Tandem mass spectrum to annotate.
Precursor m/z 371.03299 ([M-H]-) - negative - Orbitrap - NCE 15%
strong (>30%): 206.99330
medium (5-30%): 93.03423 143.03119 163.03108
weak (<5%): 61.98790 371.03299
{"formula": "C15H11F3N2O4S", "smiles": "O(c1ccccc1S(=O)(=O)N1CC(=O)Nc2c(F)cccc21)C(F)F"}
